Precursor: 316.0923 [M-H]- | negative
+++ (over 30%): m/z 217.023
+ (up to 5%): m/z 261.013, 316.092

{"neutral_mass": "317.0998", "formula": "C16H16FN3OS", "fragments": "217.023 C11H6FN2S-", "smiles": "CC(C)(C)NC(=O)c1csc2nc(-c3ccc(F)cc3)cn12", "instrument": "Orbitrap ID-X", "collision_energy": "NCE 20"}
